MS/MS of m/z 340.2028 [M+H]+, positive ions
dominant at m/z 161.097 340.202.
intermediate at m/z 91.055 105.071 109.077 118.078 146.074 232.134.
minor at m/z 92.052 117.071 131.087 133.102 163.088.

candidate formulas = C20H25N3O2 (+2.5 ppm), C19H30ClNO2 (-2.9 ppm), C12H29N5O4S (+4.4 ppm), C13H30N3O5P (+9.5 ppm); 29 CHNOPSFCl formulas within 10 ppm
formula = C20H25N3O2
rdbe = 10
smiles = CC(C)(C)c1ccc(C(=O)NCCC(=O)NCc2ccncc2)cc1
name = 3-[(4-tert-butylphenyl)formamido]-N-[(pyridin-4-yl)methyl]propanamide
instrument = Bruker timsTOF Pro 2
collision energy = 20/40/60 eV combined
ccs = 180.6
